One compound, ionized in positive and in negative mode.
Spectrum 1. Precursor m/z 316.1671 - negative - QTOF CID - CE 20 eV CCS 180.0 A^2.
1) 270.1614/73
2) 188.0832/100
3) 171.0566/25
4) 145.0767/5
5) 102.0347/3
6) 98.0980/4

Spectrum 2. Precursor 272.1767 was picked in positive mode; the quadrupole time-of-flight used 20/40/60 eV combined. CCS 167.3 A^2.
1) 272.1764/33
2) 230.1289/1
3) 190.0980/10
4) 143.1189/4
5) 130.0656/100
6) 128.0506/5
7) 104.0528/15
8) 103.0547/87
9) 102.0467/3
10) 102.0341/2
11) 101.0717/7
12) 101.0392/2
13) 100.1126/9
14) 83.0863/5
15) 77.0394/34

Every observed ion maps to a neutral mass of 271.1689 from 316.1671 as [M+HCOO]-, 271.1694 from 272.1767 as [M+H]+.
Neutral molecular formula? C16H21N3O
Top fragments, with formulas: from the [M+H]+ precursor, 190.0980 C10H12N3O+, 130.0656 C9H8N+, 103.0547 C8H7+, 100.1126 C6H14N+, 77.0394 C6H5+
Molecular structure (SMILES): C=CCC(CC)NC(=O)NC(C)c1cccc(C#N)c1
